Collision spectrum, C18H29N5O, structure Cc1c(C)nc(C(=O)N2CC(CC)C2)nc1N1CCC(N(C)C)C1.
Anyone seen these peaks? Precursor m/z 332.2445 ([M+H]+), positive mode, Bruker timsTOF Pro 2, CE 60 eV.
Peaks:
<peakList>
  <p mz="93.0452" intensity="68"/>
  <p mz="105.0453" intensity="73"/>
  <p mz="134.0728" intensity="100"/>
  <p mz="146.0729" intensity="83"/>
  <p mz="157.0772" intensity="43"/>
  <p mz="174.1034" intensity="46"/>
  <p mz="189.1145" intensity="100"/>
  <p mz="203.1299" intensity="93"/>
</peakList>
CCS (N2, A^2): 183.8
